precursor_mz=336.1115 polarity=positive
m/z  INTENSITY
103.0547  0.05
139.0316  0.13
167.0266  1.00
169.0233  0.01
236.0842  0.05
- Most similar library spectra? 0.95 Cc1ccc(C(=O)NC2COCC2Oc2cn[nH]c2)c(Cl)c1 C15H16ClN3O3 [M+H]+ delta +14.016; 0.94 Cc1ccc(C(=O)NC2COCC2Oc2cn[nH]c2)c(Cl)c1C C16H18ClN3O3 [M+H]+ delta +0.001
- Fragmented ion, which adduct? [M+H]+
- What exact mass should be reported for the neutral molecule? 335.1037
- Formula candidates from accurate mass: C16H18ClN3O3 (+1.7 ppm), C13H22Cl2F3NO (+3.5 ppm), C12H11F2N9O (-3.7 ppm), C11H20F3NO5S (+8.3 ppm); 73 CHNOPSFCl formulas within 10 ppm
- Formula: C16H18ClN3O3
- Which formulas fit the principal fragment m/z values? 236.0842 C13H15ClNO+; 167.0266 C9H8ClO+; 139.0316 C8H8Cl+; 103.0547 C8H7+
- What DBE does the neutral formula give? 9
- Identified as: 2-chloro-4,5-dimethyl-N-[(3S,4S)-4-(1H-pyrazol-4-yloxy)oxolan-3-yl]benzamide
- 2D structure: Cc1cc(Cl)c(C(=O)NC2COCC2Oc2cn[nH]c2)cc1C
- Instrument: Bruker timsTOF Pro 2
- CE: 40 eV
- CCS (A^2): 174.2
